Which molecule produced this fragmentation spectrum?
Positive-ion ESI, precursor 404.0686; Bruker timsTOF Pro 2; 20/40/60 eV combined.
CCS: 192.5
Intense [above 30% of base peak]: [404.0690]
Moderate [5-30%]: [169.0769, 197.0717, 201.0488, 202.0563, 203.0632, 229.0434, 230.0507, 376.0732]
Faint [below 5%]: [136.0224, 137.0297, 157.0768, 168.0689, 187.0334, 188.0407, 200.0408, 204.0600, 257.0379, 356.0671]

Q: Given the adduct [M+H]+, what is the neutral mass? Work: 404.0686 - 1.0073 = 403.0613 Da.
Mass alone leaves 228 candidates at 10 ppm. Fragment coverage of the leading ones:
C12H13N5O11 +0.4 ppm, 100%
C18H11F2N3O6 -0.7 ppm, 100%
C19H12F3N3O2S +2.7 ppm, 100%
Fragment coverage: C19H12F3N3O2S equals C12H13N5O11. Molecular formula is C19H12F3N3O2S (+2.7 ppm, RDBE 14).
Identify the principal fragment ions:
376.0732 C18H13F3N3OS+, loss of carbon monoxide (CO)
257.0379 C13H9N2O2S+, loss of C6H4F3N
229.0434 C12H9N2OS+, loss of C7H4F3NO
203.0632 C11H11N2S+, loss of C8H2F3NO2
Fragments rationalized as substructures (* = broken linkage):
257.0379 *C(=O)c1sc2nc(-c3ccco3)nc(C)c2c1C
229.0434 *c1sc2nc(-c3ccco3)nc(C)c2c1C
Final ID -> Cc1nc(-c2ccco2)nc2sc(C(=O)Nc3ccc(F)c(F)c3F)c(C)c12 | C19H12F3N3O2S
